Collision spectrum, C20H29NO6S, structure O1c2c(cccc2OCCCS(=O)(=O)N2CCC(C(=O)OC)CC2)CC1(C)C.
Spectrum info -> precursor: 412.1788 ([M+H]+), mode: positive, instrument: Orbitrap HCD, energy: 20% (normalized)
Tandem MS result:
- <5%: 144.102; 178.053; 380.153
- 5-30%: 163.075; 177.091; 269.085; 412.179
- >30%: 205.122; 248.095
